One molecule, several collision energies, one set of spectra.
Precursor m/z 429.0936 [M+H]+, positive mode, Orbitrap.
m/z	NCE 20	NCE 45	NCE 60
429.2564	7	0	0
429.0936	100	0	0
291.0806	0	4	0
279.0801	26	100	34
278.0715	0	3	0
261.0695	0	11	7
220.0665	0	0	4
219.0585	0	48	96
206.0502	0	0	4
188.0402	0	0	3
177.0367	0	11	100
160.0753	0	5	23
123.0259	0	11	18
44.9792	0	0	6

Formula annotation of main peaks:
279.0801 C13H15N2O3S+, 261.0695 C13H13N2O2S+, 219.0585 C11H11N2OS+, 123.0259 C7H7S+
State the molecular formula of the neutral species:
C21H20N2O4S2
Enter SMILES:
COc1ccc(-c2nc(NC(=O)CSc3ccccc3)sc2CCC(=O)O)cc1
